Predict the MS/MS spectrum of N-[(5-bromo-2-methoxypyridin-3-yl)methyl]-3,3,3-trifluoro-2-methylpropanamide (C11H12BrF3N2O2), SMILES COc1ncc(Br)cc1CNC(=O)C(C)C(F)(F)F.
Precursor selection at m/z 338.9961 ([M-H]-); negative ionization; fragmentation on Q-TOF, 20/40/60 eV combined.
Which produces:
#Product m/z	Intensity (%)	label
78.919	48	Br-
185.956	5	C6H5BrNO-
225.938	2	C7H3BrN2O2-
240.962	100	C8H6BrN2O2-
318.990	15	C11H10BrF2N2O2-
338.997	58	C11H11BrF3N2O2-
CCS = 164.8
